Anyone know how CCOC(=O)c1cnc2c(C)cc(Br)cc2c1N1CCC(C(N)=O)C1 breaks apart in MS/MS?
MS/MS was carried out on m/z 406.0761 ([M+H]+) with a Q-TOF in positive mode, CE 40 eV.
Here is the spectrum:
334.0556 999 C15H17BrN3O+
406.0766 290 C18H21BrN3O3+
378.0450 270 C16H17BrN3O3+
249.0027 125 C11H10BrN2+
221.9926 69 C10H9BrN+
237.0019 60
98.0604 50 C5H8NO+
265.9821 48 C11H9BrNO2+
317.0287 45 C15H14BrN2O+
361.0191 38 C16H14BrN2O3+
Collision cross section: 188.0
